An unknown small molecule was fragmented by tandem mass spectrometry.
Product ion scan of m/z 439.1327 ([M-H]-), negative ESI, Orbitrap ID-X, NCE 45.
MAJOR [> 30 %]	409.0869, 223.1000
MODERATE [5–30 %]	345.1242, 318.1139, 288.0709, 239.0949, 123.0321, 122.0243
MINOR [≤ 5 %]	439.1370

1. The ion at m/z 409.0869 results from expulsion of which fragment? C2H6
2. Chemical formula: C23H24N2O5S
3. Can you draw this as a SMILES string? COc1ccc(OC)c(NS(=O)(=O)c2ccc(NC(=O)CCc3ccccc3)cc2)c1
4. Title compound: N-[4-[(2,5-dimethoxyphenyl)sulfamoyl]phenyl]-3-phenylpropanamide
